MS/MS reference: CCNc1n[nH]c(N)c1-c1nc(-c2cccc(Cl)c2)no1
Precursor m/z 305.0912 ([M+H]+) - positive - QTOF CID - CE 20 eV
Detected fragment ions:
Mz 125.0469 Int 3; Mz 135.0668 Int 7; Mz 153.0776 Int 54; Mz 260.0343 Int 7; Mz 276.0528 Int 11; Mz 277.0604 Int 33; Mz 288.0653 Int 8; Mz 303.0766 Int 2; Mz 305.0923 Int 100
Ion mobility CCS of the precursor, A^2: 176.3
